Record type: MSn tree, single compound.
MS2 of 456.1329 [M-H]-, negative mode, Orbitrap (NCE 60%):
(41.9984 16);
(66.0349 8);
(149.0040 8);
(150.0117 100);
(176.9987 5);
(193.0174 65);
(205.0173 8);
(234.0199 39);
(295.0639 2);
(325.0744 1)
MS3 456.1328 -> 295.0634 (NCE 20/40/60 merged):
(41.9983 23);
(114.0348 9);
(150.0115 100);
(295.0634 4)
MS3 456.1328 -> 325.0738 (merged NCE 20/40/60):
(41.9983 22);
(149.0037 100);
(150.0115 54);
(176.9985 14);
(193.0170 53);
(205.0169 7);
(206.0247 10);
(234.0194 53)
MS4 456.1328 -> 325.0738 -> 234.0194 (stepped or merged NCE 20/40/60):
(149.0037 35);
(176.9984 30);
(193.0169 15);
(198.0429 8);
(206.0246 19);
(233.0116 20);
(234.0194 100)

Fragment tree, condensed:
C23H23ClN3O5- -(C6H11NO4)-> C17H12ClN2O-
C23H23ClN3O5- -(C5H9NO3)-> C18H14ClN2O2- -(C7H7)-> C11H7ClN2O2-
1. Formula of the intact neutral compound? C23H24ClN3O5
2. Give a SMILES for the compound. C1C(O)C(O)CN1C(=O)C(O)C(Cc1ccccc1)NC(=O)c1cc2cc(Cl)ccc2[nH]1
3. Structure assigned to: Ingliforib
